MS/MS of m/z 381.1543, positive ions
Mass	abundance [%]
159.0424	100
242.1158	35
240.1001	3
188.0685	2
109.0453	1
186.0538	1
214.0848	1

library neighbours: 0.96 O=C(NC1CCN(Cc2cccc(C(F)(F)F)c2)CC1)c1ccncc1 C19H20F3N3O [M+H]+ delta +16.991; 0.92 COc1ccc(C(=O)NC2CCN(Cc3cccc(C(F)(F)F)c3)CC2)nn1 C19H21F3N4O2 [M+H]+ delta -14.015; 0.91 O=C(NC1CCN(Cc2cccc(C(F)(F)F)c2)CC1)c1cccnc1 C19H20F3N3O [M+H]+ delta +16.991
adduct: [M+H]+
candidate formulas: C19H24O8 (-0.2 ppm), C13H25N4O7P (+2.5 ppm), C18H19F3N4O2 (+2.7 ppm), C20H20N4O4 (-3.8 ppm); 113 CHNOPSFCl formulas within 10 ppm
formula: C18H19F3N4O2
precursor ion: C18H20F3N4O2+
fragments: 242.1158 C13H15F3N+, 240.1001 C13H13F3N+, 159.0424 C8H6F3+
rdbe: 10
groups: carboxylic acid; tertiary amine; benzene ring; piperidine; trifluoromethyl
smiles: O=C(O)c1ccc(NC2CCN(Cc3cccc(C(F)(F)F)c3)CC2)nn1
instrument: Bruker timsTOF Pro 2
collision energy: 40 eV
ccs: 183.4
